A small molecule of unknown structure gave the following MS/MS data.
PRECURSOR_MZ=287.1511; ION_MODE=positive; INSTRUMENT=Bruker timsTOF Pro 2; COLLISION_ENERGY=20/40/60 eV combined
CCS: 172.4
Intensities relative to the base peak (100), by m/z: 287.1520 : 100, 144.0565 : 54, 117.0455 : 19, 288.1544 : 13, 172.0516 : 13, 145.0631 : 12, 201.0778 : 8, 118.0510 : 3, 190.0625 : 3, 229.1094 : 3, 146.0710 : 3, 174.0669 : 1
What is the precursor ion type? [M+H]+
Exact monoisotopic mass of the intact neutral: 286.1430
What's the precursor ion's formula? C15H19N4O2+
Dominant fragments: 201.0778 C10H9N4O+; 172.0516 C9H6N3O+; 144.0565 C8H6N3+; 117.0455 C7H5N2+
Fragment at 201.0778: C10H9N4O+
Loss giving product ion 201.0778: C5H10O
Molecular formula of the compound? C15H18N4O2
Double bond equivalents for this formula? 9
Which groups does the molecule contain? amide, pyridine, imidazole
Enter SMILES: n1cc[nH]c1-c1cc(C(=O)N2CCCOCC2C)ccn1
